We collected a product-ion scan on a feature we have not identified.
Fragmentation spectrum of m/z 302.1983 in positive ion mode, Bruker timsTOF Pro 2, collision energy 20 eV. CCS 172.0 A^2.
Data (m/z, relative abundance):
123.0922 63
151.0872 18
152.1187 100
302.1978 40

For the [M+H]+ case the neutral comes to 302.1983 - 1.0073 = 301.1910 Da.
Considering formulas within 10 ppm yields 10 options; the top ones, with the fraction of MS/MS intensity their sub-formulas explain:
C13H24FN5O2 -1.3 ppm, 100%
C16H23N5O +2.5 ppm, 100%
C14H28N3O2P -3.0 ppm, 100%
Result: C16H23N5O (+2.5 ppm, RDBE 8). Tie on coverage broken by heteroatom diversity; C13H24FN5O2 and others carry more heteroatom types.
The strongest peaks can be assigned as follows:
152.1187 C8H14N3+, loss of C8H10N2O
151.0872 C8H11N2O+, loss of C8H13N3
123.0922 C7H11N2+, loss of C9H13N3O
What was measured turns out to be Cc1nn(C)c(C)c1CC(=O)N(C)c1cccnc1N(C)C, i.e. C16H23N5O.
